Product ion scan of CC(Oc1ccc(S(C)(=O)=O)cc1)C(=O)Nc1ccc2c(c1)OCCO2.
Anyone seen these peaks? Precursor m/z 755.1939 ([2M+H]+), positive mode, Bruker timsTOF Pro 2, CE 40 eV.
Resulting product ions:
378.100 : 100
206.081 : 28
152.069 : 14
CCS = 255.4
